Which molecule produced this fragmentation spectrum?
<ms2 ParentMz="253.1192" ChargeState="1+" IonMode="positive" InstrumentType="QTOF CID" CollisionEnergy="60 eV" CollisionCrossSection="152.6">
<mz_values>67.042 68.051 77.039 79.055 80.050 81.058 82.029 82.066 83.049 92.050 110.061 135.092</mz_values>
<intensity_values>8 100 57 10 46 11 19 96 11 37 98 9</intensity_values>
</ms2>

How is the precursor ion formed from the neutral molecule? [M+H]+
Formula: C12H16N2O4
Groups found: carboxylic acid; amide
Suggested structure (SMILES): n1oc(C)c(CCC(=O)NC2(C(=O)O)CC2)c1C
